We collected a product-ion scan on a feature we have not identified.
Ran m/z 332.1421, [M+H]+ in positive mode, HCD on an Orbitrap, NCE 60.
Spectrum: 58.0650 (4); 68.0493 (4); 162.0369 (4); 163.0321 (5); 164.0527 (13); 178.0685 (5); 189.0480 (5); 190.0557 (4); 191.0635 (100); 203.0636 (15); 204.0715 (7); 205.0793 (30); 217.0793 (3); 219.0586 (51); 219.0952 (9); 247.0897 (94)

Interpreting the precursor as [M+H]+ gives M = 332.1421 - 1.0073, i.e. 331.1348 Da.
Entry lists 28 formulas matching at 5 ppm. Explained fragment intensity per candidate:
C17H21N3O2S -1.9 ppm, 100%
C8H23FN7O2PS -2.2 ppm, 99%
C10H18FN9OS +2.8 ppm, 100%
Tie-break: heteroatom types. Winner C17H21N3O2S (-1.9 ppm, RDBE 9); runner-up C10H18FN9OS needs more element kinds.
What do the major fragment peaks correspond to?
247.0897 C13H15N2OS+, loss of C4H7NO
219.0952 C12H15N2S+, loss of C5H7NO2
219.0586 C11H11N2OS+, loss of C6H11NO
205.0793 C11H13N2S+, loss of C6H9NO2
204.0715 C11H12N2S+, loss of C6H10NO2
203.0636 C11H11N2S+, loss of C6H11NO2
191.0635 C10H11N2S+, loss of C7H11NO2
189.0480 C10H9N2S+, loss of C7H13NO2
164.0527 C9H10NS+, loss of C8H12N2O2
Substructure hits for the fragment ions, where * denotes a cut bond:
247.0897 *C1CN(c2nc3c(CC)cccc3s2)CCO1
219.0952 *CCN(C*)c1nc2c(CC)cccc2s1
164.0527 *c1nc2c(CC)cccc2s1
Top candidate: N-cyclopropyl-4-(4-ethyl-1,3-benzothiazol-2-yl)morpholine-2-carboxamide, C17H21N3O2S, SMILES CCc1cccc2sc(N3CCOC(C(=O)NC4CC4)C3)nc12
